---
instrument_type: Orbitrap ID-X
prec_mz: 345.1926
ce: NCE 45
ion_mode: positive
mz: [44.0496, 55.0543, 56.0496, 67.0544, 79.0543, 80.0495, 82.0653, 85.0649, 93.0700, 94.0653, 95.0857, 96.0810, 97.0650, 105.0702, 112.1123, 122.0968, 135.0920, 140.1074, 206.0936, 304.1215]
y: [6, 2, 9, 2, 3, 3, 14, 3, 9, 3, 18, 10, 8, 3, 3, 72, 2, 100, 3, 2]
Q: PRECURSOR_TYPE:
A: [M+H]+
Q: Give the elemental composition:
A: C18H24N4O3
Q: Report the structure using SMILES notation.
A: CC1(c2cccc(NC(=O)CCC3CCNCC3)c2)NC(=O)NC1=O
